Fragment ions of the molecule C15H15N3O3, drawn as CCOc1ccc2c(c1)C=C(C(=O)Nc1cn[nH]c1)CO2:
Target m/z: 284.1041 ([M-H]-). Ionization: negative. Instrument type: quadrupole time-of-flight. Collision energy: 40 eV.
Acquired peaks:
[254.0571] 0.206 "C13H8N3O3-"
[201.0441] 0.020
[173.0261] 0.039 "C10H5O3-"
[146.0373] 1.000 "C7H4N3O-"
[145.0303] 0.328 "C9H5O2-"
[144.0219] 0.044 "C7H2N3O-"
[108.0210] 0.228 "C4H2N3O-"
